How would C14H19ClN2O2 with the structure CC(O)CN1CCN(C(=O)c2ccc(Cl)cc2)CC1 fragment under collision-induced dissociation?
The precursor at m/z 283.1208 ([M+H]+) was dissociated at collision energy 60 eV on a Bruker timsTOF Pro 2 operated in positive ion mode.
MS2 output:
74.0170 | 50 = C6H2+; 75.0241 | 119 = C6H3+; 111.0004 | 1000 = C6H4Cl+; 138.9974 | 330
